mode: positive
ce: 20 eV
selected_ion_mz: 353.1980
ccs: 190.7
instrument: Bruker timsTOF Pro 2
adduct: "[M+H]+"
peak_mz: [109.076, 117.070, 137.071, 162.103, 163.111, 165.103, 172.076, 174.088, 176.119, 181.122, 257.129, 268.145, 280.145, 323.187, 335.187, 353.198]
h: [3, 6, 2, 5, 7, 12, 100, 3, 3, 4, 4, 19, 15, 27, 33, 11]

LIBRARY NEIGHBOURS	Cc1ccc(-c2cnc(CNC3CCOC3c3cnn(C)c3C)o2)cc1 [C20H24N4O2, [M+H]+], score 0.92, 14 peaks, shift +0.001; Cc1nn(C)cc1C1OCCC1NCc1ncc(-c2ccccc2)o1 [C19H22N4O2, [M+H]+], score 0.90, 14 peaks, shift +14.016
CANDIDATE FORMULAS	C17H33FO2S2 (+0.3 ppm), C15H27F3N4S (-0.4 ppm), C20H24N4O2 (+2.3 ppm), C10H25FN10OS (-2.9 ppm), C13H29FN6S2 (+8.0 ppm); 40 CHNOPSFCl formulas within 10 ppm
FORMULA	C20H24N4O2
SMILES	c1cc(-c2cnc(CNC3CCOC3c3cn(C)nc3C)o2)ccc1C
